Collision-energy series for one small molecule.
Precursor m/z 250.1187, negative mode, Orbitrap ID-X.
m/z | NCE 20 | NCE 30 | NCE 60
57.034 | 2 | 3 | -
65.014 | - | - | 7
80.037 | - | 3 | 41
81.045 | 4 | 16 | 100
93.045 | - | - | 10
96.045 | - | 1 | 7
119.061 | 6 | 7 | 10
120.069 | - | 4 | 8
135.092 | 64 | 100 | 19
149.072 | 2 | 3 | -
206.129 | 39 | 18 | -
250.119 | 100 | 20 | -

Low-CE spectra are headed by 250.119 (C12H16N3O3-); high-CE spectra are headed by 81.045 (C4H5N2-).
Adduct	[M-H]-
Fragments	206.129 C11H16N3O-; 135.092 C8H11N2-; 119.061 C7H7N2-; 93.045 C5H5N2-; 81.045 C4H5N2-; 80.037 C4H4N2-
Formula	C12H17N3O3
Smiles	C1(c2nccn2C)C(C(=O)O)CCC(=O)N1CC
